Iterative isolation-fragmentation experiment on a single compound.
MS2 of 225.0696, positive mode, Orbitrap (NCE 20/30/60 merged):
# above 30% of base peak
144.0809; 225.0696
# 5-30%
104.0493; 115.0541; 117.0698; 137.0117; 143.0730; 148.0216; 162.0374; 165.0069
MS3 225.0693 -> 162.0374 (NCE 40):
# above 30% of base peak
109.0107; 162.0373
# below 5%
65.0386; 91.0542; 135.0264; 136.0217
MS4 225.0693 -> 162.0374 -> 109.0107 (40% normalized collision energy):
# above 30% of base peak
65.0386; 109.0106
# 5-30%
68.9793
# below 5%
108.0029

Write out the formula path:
C10H13N2O2S+ -(CH5NO2)-> C9H8NS+ -(C3H3N)-> C6H5S+
adduct: [M+H]+
formula: C10H12N2O2S
smiles: O=S1(=O)NC2CCCN2c2ccccc21
